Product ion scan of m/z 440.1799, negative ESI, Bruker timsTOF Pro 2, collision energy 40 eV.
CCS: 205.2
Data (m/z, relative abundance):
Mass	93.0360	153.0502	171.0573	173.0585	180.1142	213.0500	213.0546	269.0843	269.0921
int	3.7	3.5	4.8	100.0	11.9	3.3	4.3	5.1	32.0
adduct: [M+HCOO]-
neutral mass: 395.1821
fragments: 180.1142 C9H14N3O-; 173.0585 C9H8F3-; 153.0502 C9H7F2-
formula: C20H24F3N3O2
groups: amide; benzene ring; trifluoromethyl
name: N-cyclohexyl-2-(5-{2-[3-(trifluoromethyl)phenyl]propyl}-1,2,4-oxadiazol-3-yl)acetamide
smiles: CC(Cc1nc(CC(=O)NC2CCCCC2)no1)c1cccc(C(F)(F)F)c1
